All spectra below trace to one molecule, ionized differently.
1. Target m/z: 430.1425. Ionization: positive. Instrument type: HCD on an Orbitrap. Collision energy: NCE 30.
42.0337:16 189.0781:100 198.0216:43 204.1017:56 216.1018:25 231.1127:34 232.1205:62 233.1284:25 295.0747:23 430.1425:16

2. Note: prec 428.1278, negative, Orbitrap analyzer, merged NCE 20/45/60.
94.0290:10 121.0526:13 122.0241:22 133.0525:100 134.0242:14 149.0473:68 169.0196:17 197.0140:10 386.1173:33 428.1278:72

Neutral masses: 429.1352 from 430.1425 as [M+H]+; 429.1351 from 428.1278 as [M-H]-.
1. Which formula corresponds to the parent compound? C21H23N3O5S
2. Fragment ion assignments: from the [M-H]- precursor, 386.1173 C19H20N3O4S-, 169.0196 C7H7NO2S-, 149.0473 C8H7NO2-, 133.0525 C8H7NO-, 121.0526 C7H7NO-
3. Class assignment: Benzenoids > Benzene and substituted derivatives
4. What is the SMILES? COc1ccc2c(c1)C1(CCN(S(=O)(=O)c3ccc(NC(C)=O)cc3)C1)C(=O)N2C
5. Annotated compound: N-[4-({5-METHOXY-1-METHYL-2-OXO-1,2-DIHYDROSPIRO[INDOLE-3,3'-PYRROLIDIN]-1'-YL}SULFONYL)PHENYL]ACETAMIDE
